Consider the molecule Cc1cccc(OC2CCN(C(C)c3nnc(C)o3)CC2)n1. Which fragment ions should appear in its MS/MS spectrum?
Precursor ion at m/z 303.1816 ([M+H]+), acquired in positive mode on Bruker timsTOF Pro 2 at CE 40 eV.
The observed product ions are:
Peak m/z,I,assignment
79.0549,3,C6H7+
81.0701,8,C6H9+
82.0660,6,C5H8N+
84.0815,5,C5H10N+
110.0607,4,C6H8NO+
110.0972,100,C7H12N+
111.0559,18,C5H7N2O+
153.1029,19,C8H13N2O+
